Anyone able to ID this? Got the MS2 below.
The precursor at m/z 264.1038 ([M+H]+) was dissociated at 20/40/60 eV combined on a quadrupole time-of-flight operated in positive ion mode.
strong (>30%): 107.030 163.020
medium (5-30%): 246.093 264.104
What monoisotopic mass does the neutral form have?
263.0958
Any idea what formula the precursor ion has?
C14H15FNO3+
MS2 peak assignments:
246.093 C14H13FNO2+; 163.020 C9H4FO2+; 107.030 C7H4F+
Which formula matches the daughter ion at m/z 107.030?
C7H4F+
Which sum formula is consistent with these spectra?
C14H14FNO3
From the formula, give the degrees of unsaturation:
8
Candidate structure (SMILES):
CC1(O)CCN(C(=O)c2cc3cc(F)ccc3o2)C1
Identify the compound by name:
1-(5-fluoro-1-benzofuran-2-carbonyl)-3-methylpyrrolidin-3-ol
